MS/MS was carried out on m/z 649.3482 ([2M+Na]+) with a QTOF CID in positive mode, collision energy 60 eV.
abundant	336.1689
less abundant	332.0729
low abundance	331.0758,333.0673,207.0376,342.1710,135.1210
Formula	C18H23N3O2
Precursor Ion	C36H46N6NaO4+
Fragments	336.1689 C18H23N3NaO2+
Smiles	COc1ccc(CC(=O)N2CCCC(c3cc(C)[nH]n3)C2)cc1
Name	2-(4-methoxyphenyl)-1-[3-(5-methyl-1H-pyrazol-3-yl)piperidin-1-yl]ethan-1-one
